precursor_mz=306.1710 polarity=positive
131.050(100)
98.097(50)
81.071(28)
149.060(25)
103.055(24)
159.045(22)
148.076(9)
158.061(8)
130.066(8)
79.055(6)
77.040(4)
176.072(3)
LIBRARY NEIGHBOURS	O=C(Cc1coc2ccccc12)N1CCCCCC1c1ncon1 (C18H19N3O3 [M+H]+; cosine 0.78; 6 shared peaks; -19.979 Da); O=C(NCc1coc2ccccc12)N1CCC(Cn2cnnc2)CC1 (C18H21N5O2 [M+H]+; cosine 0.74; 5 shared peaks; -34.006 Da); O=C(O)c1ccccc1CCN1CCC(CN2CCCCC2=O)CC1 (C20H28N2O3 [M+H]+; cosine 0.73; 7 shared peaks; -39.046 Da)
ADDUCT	[M+H]+
CANDIDATE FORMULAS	C17H23NO4 (+3.3 ppm), C7H22ClF2N9 (-5.7 ppm), C11H24N5O3P (+6.7 ppm); 18 CHNOPSFCl formulas within 10 ppm
FORMULA	C17H23NO4
RDBE	7
NAME	2-(2-{[(1S,2S)-2-methoxycyclohexyl]carbamoyl}ethyl)benzoic acid
SMILES	COC1CCCCC1NC(=O)CCc1ccccc1C(=O)O
INSTRUMENT	Bruker timsTOF Pro 2
COLLISION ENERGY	40 eV
CCS	169.9
